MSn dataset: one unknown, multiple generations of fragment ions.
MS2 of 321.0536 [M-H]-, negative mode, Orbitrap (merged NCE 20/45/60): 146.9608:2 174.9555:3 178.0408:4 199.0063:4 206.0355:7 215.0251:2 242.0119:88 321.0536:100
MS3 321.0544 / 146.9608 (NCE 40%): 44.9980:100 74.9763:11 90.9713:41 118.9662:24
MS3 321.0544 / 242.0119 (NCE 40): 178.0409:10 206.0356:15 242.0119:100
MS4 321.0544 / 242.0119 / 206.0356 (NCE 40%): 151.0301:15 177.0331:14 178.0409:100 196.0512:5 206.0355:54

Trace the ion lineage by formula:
C17H10ClN4O-, minus C5H5N gives C12H5ClN3O-, minus ClH gives C12H4N3O-
{"formula": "C17H11ClN4O", "smiles": "O=C(Nc1cc(Cl)cc2c1[nH]c1cnccc12)c1cccnc1"}
